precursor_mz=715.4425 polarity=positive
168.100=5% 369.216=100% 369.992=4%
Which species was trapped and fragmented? [2M+Na]+. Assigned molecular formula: C20H30N2O3. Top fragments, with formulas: 369.216 C20H30N2NaO3+; 168.100 C7H15NNaO2+. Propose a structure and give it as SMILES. C1(C)CCCc2ccccc2C1NC(=O)N(C)CC1(O)CCOCC1. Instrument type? Bruker timsTOF Pro 2. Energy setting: 40 eV. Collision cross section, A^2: 256.9.
